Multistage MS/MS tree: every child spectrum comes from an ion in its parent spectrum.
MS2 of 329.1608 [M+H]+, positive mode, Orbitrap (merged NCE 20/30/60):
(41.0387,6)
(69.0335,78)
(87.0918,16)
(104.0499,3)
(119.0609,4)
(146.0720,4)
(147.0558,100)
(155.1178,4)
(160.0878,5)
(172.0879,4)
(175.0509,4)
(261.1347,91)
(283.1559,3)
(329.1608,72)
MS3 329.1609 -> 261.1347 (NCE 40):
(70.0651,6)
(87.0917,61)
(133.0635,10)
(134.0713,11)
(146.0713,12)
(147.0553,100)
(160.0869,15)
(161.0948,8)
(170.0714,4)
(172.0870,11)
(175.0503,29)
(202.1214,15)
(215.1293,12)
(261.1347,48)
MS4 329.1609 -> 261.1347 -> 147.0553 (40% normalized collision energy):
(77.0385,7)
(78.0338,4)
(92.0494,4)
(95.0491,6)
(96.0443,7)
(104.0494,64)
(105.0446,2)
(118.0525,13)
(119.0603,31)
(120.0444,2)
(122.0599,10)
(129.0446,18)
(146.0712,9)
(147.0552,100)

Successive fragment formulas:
C17H21N4O3+ -(C4H4O)-> C13H17N4O2+ -(C5H10N2O)-> C8H7N2O+
From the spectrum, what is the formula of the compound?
C17H20N4O3
What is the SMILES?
O=C1CC(C(=O)N2CCN(C(=O)C3CC3)CC2)c2cccnc2N1
